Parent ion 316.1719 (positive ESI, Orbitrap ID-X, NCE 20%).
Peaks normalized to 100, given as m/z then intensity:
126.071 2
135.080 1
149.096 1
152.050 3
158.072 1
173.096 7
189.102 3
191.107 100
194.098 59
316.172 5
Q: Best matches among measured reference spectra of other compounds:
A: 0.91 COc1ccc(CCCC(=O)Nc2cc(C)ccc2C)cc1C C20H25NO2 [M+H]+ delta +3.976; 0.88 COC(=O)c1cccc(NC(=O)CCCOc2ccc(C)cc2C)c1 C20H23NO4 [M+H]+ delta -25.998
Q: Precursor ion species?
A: [M+H]+
Q: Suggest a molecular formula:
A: C19H22FNO2
Q: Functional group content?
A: amide, methoxy, benzene ring, aryl fluoride
Q: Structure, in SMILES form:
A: COc1ccc(CCCC(=O)Nc2cccc(F)c2C)c(C)c1
